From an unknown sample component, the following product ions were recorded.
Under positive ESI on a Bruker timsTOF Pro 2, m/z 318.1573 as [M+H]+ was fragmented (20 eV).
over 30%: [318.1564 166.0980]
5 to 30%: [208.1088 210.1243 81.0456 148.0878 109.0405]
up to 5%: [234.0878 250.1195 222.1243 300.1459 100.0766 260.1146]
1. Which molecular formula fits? C15H19N5O3
2. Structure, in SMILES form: CC1CN(C(=O)Cn2cccn2)CC(c2nc(C3CC3)no2)O1
